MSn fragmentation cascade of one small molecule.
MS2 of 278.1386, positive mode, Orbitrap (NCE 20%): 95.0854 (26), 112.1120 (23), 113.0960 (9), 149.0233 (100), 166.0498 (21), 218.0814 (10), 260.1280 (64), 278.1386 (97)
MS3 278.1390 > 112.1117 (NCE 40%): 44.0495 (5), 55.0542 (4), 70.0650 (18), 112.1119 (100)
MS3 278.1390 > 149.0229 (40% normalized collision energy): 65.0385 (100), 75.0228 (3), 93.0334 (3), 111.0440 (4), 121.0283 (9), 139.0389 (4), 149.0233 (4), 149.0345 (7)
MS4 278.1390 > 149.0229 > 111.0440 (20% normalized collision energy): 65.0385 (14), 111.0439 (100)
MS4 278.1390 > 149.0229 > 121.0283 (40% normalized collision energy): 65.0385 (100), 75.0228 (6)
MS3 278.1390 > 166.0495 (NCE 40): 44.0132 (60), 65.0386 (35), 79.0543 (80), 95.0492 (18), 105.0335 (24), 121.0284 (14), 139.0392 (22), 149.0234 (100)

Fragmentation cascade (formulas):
C15H20NO4+ -(C8H6O4)-> C7H14N+
C15H20NO4+ -(C7H15NO)-> C8H5O3+ -(CO)-> C7H5O2+
C15H20NO4+ -(C7H12O)-> C8H8NO3+
Adduct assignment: [M+H]+. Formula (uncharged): C15H19NO4. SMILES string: O=C(O)c1ccc(C(=O)N2CCCC2CCCO)cc1.
